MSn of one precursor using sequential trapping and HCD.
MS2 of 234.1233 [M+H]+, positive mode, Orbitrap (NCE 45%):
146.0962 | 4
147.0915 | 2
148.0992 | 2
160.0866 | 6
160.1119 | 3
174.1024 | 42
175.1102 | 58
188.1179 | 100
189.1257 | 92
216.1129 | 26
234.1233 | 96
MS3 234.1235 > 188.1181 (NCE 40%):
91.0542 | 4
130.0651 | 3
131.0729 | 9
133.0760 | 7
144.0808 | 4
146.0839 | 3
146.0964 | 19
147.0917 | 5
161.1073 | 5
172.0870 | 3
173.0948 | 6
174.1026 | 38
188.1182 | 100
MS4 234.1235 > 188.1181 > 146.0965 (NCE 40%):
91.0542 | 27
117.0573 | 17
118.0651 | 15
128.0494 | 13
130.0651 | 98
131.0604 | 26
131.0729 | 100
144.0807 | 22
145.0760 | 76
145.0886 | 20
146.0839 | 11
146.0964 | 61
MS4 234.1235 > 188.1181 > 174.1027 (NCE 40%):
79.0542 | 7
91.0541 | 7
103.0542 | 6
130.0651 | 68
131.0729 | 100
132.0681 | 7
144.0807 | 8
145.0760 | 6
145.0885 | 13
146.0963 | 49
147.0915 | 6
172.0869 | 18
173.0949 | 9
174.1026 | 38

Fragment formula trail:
C12H16N3O2+ -(CH2O2)-> C11H14N3+ -(CH2N2)-> C10H12N+
C12H16N3O2+ -(CH2O2)-> C11H14N3+ -(CH2)-> C10H12N3+
Q: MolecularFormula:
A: C12H15N3O2
Q: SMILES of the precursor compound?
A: Cc1nc2c(c(C)nn2C)c(C)c1CC(=O)O
